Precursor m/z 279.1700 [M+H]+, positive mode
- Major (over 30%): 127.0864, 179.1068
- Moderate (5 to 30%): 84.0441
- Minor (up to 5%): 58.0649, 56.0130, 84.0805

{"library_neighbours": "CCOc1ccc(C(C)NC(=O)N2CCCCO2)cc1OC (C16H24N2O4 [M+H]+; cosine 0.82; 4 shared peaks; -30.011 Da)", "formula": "C15H22N2O3", "fragments": "179.1068 C11H15O2+; 127.0864 C6H11N2O+; 84.0441 C4H6NO+", "groups": "methoxy; urea; benzene ring", "smiles": "COc1cc(C)c(C(C)NC(=O)N2CCC2)cc1OC", "instrument": "Orbitrap ID-X", "collision_energy": "NCE 15"}
